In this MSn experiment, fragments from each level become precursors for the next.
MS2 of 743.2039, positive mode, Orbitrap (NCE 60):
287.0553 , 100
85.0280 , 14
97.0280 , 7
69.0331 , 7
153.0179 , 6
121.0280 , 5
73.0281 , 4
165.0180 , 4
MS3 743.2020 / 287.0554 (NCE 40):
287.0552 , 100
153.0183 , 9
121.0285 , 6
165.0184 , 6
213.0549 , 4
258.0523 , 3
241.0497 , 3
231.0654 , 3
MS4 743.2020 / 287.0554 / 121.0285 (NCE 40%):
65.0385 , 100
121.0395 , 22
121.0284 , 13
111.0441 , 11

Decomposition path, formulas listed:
C32H39O20+, minus C17H28O14 gives C15H11O6+
{"adduct": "[M+H]+", "formula": "C32H38O20", "class": "Flavonoid glycosides", "smiles": "O=c1c(OC2OC(CO)C(O)C(OC3OC(CO)C(O)C(O)C3OC3OCC(O)C(O)C3O)C2O)c(-c2ccc(O)cc2)oc2cc(O)cc(O)c12"}
